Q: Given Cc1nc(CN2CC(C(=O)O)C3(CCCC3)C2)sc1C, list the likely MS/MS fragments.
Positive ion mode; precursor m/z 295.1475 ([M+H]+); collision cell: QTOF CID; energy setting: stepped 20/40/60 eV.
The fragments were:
# | ProductMz | Rel. Int.
1 | 70.996 | 59
2 | 77.039 | 29
3 | 79.055 | 54
4 | 85.011 | 37
5 | 86.019 | 174
6 | 91.055 | 46
7 | 93.071 | 41
8 | 107.086 | 35
9 | 110.097 | 60
10 | 121.065 | 40
11 | 126.038 | 742
12 | 136.113 | 89
13 | 170.118 | 102
14 | 182.118 | 1000
15 | 277.138 | 26
16 | 295.148 | 648
Ion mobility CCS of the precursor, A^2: 169.1
